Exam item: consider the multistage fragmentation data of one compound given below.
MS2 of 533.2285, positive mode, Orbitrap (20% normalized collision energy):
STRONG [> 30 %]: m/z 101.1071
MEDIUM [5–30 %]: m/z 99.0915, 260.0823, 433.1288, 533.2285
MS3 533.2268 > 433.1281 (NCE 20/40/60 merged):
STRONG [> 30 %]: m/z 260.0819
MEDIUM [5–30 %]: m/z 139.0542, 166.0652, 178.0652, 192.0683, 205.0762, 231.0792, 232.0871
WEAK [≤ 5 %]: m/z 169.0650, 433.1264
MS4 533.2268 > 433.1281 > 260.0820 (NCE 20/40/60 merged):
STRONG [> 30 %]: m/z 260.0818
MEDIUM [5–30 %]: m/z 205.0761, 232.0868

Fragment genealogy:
C29H28F3N6O+ -(C5H12N2)-> C24H16F3N4O+ -(C8H6F3N)-> C16H10N3O+
Question: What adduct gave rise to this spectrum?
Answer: [M+H]+
Question: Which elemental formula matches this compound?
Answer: C29H27F3N6O
Question: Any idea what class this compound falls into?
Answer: Benzenoids > Benzene and substituted derivatives > Anilides
Question: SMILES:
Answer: Cc1ccc(C(=O)Nc2ccc(CN3CCN(C)CC3)c(C(F)(F)F)c2)cc1C#Cc1cnc2ccnn2c1
